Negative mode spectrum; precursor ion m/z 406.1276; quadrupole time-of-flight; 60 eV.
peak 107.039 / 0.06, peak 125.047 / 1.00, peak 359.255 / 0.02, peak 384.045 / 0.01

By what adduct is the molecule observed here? [M+HCOO]-
Candidate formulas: C17H20ClN5O2 (-3.2 ppm), C14H29ClFNO2S2 (-5.1 ppm), C15H25ClN3O3P (-7.8 ppm); 85 CHNOPSFCl formulas within 10 ppm
Determine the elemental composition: C17H20ClN5O2
Contained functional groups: amide, benzene ring, piperidine, imidazole, aryl chloride
2D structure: Cc1ccc(C(=O)N2CCC(n3cnc(C(N)=O)c3N)CC2)c(Cl)c1
Putative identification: 5-amino-1-[1-(2-chloro-4-methylbenzoyl)piperidin-4-yl]-1H-imidazole-4-carboxamide
